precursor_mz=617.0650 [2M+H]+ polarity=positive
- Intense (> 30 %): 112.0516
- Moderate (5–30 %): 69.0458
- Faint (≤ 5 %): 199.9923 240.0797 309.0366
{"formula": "C10H8ClF3N4O2", "smiles": "Cn1nc(Cn2cc(C(F)(F)F)cc(Cl)c2=O)[nH]c1=O", "instrument": "Bruker timsTOF Pro 2", "collision_energy": "60 eV", "ccs": "218.2"}
